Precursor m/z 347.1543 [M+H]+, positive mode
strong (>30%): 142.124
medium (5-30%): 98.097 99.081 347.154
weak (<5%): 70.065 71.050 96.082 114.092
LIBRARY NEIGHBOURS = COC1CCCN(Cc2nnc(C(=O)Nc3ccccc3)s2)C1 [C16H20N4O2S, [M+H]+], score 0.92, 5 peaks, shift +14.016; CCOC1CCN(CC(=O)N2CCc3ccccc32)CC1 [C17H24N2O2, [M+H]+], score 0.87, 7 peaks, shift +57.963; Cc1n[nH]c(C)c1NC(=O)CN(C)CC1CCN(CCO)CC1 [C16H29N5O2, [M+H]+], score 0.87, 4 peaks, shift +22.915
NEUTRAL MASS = 346.1463
FORMULA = C17H22N4O2S
SMILES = CCOC1CCN(Cc2nnc(C(=O)Nc3ccccc3)s2)CC1
INSTRUMENT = Bruker timsTOF Pro 2
COLLISION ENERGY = 20/40/60 eV combined
CCS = 192.8
